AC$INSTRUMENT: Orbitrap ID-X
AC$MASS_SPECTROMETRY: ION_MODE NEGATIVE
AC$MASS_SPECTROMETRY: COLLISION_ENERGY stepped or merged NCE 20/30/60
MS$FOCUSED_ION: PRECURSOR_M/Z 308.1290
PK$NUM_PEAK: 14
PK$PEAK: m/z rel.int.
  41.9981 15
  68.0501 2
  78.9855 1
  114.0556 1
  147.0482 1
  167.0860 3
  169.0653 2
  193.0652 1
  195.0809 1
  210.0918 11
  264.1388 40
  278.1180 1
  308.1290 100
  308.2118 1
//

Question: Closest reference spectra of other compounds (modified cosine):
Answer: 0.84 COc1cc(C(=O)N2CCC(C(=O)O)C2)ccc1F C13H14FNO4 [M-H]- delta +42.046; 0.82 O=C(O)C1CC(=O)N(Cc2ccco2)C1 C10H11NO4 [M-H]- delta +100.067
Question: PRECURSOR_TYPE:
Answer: [M-H]-
Question: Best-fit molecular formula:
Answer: C19H19NO3
Question: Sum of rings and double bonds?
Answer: 11
Question: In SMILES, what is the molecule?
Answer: O=C(O)C1CCN(C(=O)C2CC2c2ccc3ccccc3c2)C1
